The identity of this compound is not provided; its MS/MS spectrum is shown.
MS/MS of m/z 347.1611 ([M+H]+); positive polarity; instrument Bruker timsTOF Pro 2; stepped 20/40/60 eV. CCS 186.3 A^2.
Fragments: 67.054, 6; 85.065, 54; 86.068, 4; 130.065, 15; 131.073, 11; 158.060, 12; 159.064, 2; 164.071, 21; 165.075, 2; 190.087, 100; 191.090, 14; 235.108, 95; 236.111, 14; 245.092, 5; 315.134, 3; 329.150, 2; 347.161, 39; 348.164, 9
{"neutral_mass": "346.1529", "precursor_ion": "C18H23N2O5+", "fragments": "235.108 C12H15N2O3+; 190.087 C11H12NO2+; 164.071 C9H10NO2+; 158.060 C10H8NO+; 131.073 C9H9N+; 130.065 C9H8N+; 85.065 C5H9O+; 67.054 C5H7+", "formula": "C18H22N2O5", "rdbe": "9", "groups": "ester; amide; lactam; methoxy; benzene ring", "smiles": "COC(=O)c1ccc2c(c1)CCC(NC(=O)C1CCCCO1)C(=O)N2"}
